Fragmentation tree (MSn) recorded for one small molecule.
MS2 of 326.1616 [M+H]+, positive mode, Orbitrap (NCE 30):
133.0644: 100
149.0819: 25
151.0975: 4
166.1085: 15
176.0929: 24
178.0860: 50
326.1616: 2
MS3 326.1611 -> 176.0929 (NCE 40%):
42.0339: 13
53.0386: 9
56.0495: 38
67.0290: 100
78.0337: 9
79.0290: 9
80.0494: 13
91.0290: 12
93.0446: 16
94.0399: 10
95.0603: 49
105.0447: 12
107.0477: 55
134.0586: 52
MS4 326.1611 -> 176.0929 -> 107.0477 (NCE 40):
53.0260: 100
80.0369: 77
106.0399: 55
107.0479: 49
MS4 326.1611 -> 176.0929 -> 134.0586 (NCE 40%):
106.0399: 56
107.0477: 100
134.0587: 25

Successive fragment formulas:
C17H20N5O2+ -(C9H10O2)-> C8H10N5+ -(C2H4N)-> C6H6N4+
Which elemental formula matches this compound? C17H19N5O2
Molecular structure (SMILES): CCc1nn(C)c2n[nH]c(NC(=O)C3CCc4cccc(O)c43)c12
